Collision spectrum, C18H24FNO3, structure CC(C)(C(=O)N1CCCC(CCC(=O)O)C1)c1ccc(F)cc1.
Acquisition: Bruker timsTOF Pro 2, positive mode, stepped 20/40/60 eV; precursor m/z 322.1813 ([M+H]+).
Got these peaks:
83.0296 3
96.0816 20
97.0454 2
109.0456 68
137.0770 100
140.1079 65
158.1186 7
198.1491 2
322.1819 44
Ion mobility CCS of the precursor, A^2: 171.8
